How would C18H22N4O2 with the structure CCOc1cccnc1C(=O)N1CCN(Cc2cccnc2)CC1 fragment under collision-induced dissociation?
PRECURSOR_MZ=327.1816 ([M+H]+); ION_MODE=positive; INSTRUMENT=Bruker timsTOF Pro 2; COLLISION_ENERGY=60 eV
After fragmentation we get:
strong (>30%): 122.0612 104.0504 94.0665 78.0353
medium (5-30%): 94.0298 93.0584 92.0506 77.0399
